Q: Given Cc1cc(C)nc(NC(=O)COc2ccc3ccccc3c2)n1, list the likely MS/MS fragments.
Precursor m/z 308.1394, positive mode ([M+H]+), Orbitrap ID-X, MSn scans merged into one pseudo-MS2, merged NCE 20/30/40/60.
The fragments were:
    (67.0290,16)
    (96.0681,17)
    (123.0789,54) = C6H9N3+
    (124.0868,35) = C6H10N3+
    (136.0868,47) = C7H10N3+
    (164.0817,100) = C8H10N3O+
    (165.0896,22) = C8H11N3O+
    (308.1393,38) = C18H18N3O2+
